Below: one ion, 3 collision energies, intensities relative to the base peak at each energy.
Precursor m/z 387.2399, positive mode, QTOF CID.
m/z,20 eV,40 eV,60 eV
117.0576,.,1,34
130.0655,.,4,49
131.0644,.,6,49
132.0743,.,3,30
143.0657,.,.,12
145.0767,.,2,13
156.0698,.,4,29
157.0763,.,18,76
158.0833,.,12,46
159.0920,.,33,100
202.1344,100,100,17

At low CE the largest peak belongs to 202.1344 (C12H16N3+); by high CE, 159.0920 (C10H11N2+) is largest.
So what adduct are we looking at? [M+H]+
Anyone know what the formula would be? C21H30N4O3
Best-matching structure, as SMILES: COCC(NC(=O)N1CCN(c2cccc3[nH]ccc23)CC1)C1CCOCC1
